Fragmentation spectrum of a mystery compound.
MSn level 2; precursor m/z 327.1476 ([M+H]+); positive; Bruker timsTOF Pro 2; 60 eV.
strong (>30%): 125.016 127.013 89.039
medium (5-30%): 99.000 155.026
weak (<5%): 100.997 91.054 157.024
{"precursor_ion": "C16H24ClN2O3+", "diagnostic_ions": "125.016 = chlorobenzyl; 91.054 = benzyl/tropylium", "formula": "C16H23ClN2O3", "rdbe": "6", "groups": "amide; methoxy; tertiary amine; benzene ring; pyrrolidine; aryl chloride", "smiles": "CNC(=O)C1(COC)CCCN1Cc1ccc(Cl)cc1OC"}
